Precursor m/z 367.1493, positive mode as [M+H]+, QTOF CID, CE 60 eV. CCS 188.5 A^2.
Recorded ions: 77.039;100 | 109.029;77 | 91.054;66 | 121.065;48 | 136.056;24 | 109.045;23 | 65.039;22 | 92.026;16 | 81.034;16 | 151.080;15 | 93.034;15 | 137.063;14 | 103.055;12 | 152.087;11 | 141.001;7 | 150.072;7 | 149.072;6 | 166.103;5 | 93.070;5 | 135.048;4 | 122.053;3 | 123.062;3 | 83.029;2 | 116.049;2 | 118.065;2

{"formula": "C18H23FN2O3S", "smiles": "CN(C)C(CNS(=O)(=O)c1ccc(OCC)cc1)c1cccc(F)c1"}
